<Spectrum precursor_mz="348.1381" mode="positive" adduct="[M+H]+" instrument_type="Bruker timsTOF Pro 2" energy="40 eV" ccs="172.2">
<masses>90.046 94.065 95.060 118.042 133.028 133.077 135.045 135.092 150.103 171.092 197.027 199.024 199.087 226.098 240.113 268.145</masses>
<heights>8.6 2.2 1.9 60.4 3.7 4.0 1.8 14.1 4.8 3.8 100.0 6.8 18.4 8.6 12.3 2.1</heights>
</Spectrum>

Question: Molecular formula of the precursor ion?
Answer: C17H22N3O3S+
Question: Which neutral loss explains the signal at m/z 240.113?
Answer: C3H8O2S
Question: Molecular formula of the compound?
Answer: C17H21N3O3S
Question: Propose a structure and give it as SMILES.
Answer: Cn1cc(C2CCCN2C(=O)c2cccc(CS(C)(=O)=O)c2)cn1
